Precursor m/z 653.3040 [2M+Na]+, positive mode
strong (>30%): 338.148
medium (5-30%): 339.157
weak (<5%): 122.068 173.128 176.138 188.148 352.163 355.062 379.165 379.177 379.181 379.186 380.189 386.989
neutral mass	315.1583
formula	C17H21N3O3
fragments	338.148 C17H21N3NaO3+
smiles	Cn1cc(C(=O)NC2CCCc3occc32)c(C2CCOC2)n1
instrument	Bruker timsTOF Pro 2
collision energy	60 eV
ccs	255.3
